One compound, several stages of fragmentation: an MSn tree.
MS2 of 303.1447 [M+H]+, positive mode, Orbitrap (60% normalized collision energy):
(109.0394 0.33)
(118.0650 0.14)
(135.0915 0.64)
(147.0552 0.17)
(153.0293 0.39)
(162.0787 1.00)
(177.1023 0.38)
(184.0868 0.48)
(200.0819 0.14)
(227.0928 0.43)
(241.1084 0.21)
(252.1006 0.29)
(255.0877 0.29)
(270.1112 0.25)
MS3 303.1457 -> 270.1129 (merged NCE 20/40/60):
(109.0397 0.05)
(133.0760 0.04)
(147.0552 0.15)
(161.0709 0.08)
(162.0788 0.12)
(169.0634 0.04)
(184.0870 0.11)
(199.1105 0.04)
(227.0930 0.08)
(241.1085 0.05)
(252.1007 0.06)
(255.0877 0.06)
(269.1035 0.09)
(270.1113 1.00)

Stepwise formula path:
C15H19N4O3+ -(CH5O)-> C14H14N4O2+
1. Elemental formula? C15H18N4O3
2. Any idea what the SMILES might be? Cc1c(NC(=O)c2c(C(=O)O)cnn2C)cccc1N(C)C
